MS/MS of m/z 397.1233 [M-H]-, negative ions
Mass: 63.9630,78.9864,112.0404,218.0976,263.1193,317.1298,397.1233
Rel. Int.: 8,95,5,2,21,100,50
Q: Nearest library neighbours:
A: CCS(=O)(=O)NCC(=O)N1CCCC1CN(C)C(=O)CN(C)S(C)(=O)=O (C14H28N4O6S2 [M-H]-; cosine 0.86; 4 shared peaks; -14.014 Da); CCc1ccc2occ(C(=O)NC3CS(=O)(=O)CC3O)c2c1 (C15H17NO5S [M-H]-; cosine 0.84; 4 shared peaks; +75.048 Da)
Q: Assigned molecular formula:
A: C21H22N2O4S
Q: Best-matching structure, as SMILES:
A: O=C(CCc1c(-c2ccccc2)[nH]c2ccccc12)NC1CS(=O)(=O)CC1O
Q: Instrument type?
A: Bruker timsTOF Pro 2
Q: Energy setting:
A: 20 eV
Q: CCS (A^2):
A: 188.1
